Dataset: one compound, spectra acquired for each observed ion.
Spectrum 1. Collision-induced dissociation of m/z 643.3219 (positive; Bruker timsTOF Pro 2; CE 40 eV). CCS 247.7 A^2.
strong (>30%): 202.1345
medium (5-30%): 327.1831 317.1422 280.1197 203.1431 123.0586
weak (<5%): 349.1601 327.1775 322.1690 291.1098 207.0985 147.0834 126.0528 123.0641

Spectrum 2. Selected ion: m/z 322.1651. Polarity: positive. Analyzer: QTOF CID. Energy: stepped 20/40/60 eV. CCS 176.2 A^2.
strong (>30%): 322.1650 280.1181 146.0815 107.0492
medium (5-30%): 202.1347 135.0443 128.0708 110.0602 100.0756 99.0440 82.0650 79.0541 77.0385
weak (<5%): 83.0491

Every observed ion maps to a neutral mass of 321.1573 from 643.3219 as [2M+H]+, 321.1578 from 322.1651 as [M+H]+.
1. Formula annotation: C17H23NO5
2. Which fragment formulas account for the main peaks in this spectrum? from the [2M+H]+ precursor, 280.1197 C14H18NO5+
3. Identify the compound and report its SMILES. CC(C)Oc1ccccc1CC(=O)N1CCC(O)(C(=O)O)CC1
